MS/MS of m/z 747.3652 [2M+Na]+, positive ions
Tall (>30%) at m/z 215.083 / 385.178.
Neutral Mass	362.1875
Formula	C16H30N2O5S
Smiles	S(C)(=O)(=O)N1CCC(N(C)C(=O)C(C)(CC(=O)O)CC(C)C)CC1
Instrument	Bruker timsTOF Pro 2
Collision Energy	60 eV
Ccs	257.1
